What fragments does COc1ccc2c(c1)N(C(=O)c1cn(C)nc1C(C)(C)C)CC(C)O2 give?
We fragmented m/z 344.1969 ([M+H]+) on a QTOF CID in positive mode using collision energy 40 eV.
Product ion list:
dominant, 30-100% | 109.040 [C5H5N2O+],165.103 [C9H13N2O+],178.087 [C10H12NO2+]
intermediate, 5-30% | 82.030 [C4H4NO+],150.056 [C8H8NO2+],163.063 [C9H9NO2+],194.129 [C10H16N3O+],288.135 [C15H18N3O3+],302.151 [C16H20N3O3+],344.197 [C19H26N3O3+]
minor, 0-5% | 137.062,149.071 [C8H9N2O+],151.084,180.102 [C10H14NO2+],219.114 [C12H15N2O2+]
